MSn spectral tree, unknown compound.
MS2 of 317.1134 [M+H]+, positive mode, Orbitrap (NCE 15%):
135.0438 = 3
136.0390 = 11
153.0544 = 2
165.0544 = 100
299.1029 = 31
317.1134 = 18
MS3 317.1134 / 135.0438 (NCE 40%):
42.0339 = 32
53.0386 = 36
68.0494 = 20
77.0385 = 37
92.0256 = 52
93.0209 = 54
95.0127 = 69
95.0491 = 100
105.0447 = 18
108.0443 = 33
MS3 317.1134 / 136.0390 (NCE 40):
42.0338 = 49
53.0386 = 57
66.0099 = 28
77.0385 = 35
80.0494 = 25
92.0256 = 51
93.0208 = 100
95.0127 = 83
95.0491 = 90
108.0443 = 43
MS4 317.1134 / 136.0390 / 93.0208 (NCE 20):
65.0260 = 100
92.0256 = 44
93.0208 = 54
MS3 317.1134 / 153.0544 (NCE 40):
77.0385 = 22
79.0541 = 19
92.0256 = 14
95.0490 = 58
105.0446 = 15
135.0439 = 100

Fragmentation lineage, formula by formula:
C16H17N2O5+, minus C8H10N2O3 gives C8H7O2+
C16H17N2O5+, minus C9H11NO3 gives C7H6NO2+, minus C2H3O gives C5H3NO+
C16H17N2O5+, minus C8H8N2O2 gives C8H9O3+
{"formula": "C16H16N2O5", "smiles": "COc1ccc(C(=O)NCc2ccc(OC)c(C(=O)O)c2)cn1"}
